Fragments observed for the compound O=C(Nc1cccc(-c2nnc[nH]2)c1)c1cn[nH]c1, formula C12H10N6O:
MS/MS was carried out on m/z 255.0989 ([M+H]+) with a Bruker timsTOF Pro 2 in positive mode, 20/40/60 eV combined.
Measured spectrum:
strong (>30%): 95.024 161.083 255.100
medium (5-30%): 119.061 134.072
weak (<5%): 92.050 144.056 187.062
